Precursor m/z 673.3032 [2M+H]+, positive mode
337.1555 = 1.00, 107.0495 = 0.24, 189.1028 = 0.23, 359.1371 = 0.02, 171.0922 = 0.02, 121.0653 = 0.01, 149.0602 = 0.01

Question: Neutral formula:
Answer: C20H20N2O3
Question: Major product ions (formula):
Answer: 337.1555 C20H21N2O3+; 189.1028 C11H13N2O+; 107.0495 C7H7O+
Question: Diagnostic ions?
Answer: 107.0495 = hydroxybenzyl
Question: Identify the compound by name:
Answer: 3-{4-[3-(4-hydroxyphenyl)propanoyl]morpholin-2-yl}benzonitrile
Question: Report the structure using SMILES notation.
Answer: N#Cc1cccc(C2CN(C(=O)CCc3ccc(O)cc3)CCO2)c1
Question: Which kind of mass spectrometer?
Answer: Bruker timsTOF Pro 2
Question: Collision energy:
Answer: stepped 20/40/60 eV
Question: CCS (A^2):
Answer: 248.1
